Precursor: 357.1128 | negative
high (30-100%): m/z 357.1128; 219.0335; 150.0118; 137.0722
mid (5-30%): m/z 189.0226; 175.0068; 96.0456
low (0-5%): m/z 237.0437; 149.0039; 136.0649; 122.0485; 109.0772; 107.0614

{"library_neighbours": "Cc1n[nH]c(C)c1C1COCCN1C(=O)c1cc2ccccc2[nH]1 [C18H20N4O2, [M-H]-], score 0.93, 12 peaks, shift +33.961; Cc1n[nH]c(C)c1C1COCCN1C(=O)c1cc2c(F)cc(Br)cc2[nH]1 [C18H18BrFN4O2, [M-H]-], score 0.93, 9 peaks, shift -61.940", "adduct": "[M-H]-", "formula": "C18H19ClN4O2", "fragments": "219.0335 C11H8ClN2O-; 150.0118 C8H5ClN-; 137.0722 C7H9N2O-", "smiles": "c1(Cl)c(C(=O)N2CCOCC2c2c(C)n[nH]c2C)[nH]c2ccccc12", "instrument": "Bruker timsTOF Pro 2", "collision_energy": "20/40/60 eV combined", "ccs": "182.8"}
